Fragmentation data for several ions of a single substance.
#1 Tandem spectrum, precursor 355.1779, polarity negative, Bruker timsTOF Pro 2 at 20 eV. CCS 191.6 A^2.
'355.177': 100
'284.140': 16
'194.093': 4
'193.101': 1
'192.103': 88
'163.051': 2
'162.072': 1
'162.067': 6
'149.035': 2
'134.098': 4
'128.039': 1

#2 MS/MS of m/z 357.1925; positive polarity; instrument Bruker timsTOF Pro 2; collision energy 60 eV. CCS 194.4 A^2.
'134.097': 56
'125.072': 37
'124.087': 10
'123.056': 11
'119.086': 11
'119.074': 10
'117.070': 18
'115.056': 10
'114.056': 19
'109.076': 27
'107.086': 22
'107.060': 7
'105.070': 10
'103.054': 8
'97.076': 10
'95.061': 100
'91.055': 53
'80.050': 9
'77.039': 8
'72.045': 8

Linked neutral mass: 356.1852 from 355.1779 as [M-H]-, 356.1852 from 357.1925 as [M+H]+
FORMULA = C19H24N4O3
FRAGMENTS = from the [M+H]+ precursor, 134.097 C9H12N+, 125.072 C6H9N2O+, 109.076 C6H9N2+, 95.061 C5H7N2+, 91.055 C7H7+
SMILES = CCc1cc(NC(=O)C2OCC(=O)N(C)C2c2cnn(C)c2)ccc1C
